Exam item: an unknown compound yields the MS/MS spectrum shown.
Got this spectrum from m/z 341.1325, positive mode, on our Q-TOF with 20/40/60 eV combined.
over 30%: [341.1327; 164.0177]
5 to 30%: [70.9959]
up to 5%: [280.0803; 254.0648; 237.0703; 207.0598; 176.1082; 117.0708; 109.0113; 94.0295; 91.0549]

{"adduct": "[M+H]+", "formula": "C19H20N2O2S", "smiles": "c1ccc(CC2CN(Cc3csc(-c4ccoc4)n3)CCO2)cc1", "name": "2-benzyl-4-{[2-(furan-3-yl)-1,3-thiazol-4-yl]methyl}morpholine"}
